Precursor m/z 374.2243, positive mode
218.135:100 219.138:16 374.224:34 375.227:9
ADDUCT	[M+H]+
FORMULA	C21H28FN3O2
FRAGMENTS	218.135 C14H17FN+
RDBE	9
GROUPS	amide, aniline nitrogen, benzene ring, piperidine, aryl fluoride
SMILES	CC(C(=O)N1CCCC(C(N)=O)C1)N1CC2(CCCC2)c2c(F)cccc21
NAME	1-(2-{4'-fluoro-1',2'-dihydrospiro[cyclopentane-1,3'-indol]-1'-yl}propanoyl)piperidine-3-carboxamide
INSTRUMENT	Bruker timsTOF Pro 2
COLLISION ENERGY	20 eV
CCS	185.8
